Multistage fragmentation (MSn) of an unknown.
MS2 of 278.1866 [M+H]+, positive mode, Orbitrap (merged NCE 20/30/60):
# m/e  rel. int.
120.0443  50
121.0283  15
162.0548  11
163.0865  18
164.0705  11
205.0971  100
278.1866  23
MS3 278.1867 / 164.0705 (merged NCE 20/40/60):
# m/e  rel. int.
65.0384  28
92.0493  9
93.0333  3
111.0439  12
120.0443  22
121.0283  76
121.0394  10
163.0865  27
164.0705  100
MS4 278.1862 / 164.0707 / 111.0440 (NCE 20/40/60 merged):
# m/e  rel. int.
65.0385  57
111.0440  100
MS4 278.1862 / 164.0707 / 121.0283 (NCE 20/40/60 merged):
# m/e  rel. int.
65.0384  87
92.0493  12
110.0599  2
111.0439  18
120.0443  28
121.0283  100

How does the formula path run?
C15H24N3O2+, minus C6H14N2 gives C9H10NO2+, minus C3H3N gives C6H7O2+
C15H24N3O2+, minus C6H14N2 gives C9H10NO2+, minus C2H5N gives C7H5O2+
FORMULA: C15H23N3O2
SMILES: N(C(C)=O)c1ccc(C(=O)NCCN(CC)CC)cc1
NAME: N-Acetylprocainamide
